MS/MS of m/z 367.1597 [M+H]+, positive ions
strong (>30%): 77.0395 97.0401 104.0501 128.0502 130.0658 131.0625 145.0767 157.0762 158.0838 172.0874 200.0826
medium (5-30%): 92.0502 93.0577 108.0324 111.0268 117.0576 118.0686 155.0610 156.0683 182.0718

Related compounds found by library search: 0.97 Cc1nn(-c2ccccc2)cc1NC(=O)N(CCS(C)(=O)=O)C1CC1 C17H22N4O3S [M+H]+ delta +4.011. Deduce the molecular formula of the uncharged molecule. C20H22N4OS. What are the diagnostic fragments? 77.0395 = phenyl. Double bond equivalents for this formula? 12. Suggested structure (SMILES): CCC1c2ccsc2CCN1C(=O)Nc1cn(-c2ccccc2)nc1C. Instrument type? Bruker timsTOF Pro 2. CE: 60 eV. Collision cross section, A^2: 197.4.
